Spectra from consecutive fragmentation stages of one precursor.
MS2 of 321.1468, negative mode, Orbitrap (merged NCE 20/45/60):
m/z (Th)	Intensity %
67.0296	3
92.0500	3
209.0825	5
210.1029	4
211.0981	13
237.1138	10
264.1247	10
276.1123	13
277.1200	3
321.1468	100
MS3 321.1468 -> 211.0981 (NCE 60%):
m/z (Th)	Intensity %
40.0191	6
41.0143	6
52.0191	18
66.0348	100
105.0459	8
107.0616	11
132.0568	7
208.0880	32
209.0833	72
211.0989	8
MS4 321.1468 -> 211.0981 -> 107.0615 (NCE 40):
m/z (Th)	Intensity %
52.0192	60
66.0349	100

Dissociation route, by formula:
C17H17N6O- -(C5H6N2O)-> C12H11N4-
adduct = [M-H]-
formula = C17H18N6O
smiles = OCCn1cc(Nc2nc(-c3cccnc3)nc3c2CCC3)cn1
